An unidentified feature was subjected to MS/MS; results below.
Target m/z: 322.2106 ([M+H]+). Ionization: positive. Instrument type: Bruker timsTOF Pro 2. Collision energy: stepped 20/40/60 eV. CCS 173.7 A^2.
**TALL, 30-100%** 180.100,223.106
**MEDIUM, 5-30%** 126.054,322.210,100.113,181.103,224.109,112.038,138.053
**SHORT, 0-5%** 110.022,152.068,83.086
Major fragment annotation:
223.106 C9H14F3N2O+; 180.100 C8H13F3N+; 126.054 C4H7F3N+
Seeing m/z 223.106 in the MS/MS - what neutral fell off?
C6H13N
MolecularFormula:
C15H26F3N3O
Which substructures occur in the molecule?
tertiary amine; urea; piperidine; trifluoromethyl
Structure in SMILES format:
CC1(CNC(=O)NCC2CCN(CC(F)(F)F)CC2)CCC1
